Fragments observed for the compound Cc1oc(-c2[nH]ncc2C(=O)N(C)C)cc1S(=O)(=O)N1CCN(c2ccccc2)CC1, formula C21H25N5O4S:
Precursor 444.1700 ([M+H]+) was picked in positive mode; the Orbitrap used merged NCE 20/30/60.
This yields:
56.0492 (2)
120.0805 (100)
159.0916 (12)
160.0994 (6)
161.1073 (15)
162.1151 (46)
399.1126 (11)
444.1698 (40)
